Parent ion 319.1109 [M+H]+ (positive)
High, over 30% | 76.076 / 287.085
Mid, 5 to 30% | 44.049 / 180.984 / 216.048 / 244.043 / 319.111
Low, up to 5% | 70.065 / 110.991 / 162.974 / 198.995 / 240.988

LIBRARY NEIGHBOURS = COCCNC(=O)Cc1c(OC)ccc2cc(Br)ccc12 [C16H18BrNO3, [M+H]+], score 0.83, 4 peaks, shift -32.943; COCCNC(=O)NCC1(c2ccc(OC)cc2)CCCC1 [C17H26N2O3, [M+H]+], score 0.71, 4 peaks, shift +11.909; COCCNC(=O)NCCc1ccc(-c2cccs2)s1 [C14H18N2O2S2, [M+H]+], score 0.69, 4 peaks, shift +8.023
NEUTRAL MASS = 318.1038
FORMULA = C16H18N2O3S
FRAGMENTS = 287.085 C15H15N2O2S+; 244.043 C13H10NO2S+; 216.048 C12H10NOS+; 76.076 C3H10NO+; 44.049 C2H6N+
SMILES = COCCNC(=O)Cc1ccc(NC(=O)c2ccsc2)cc1
INSTRUMENT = Orbitrap ID-X
COLLISION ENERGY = NCE 20%
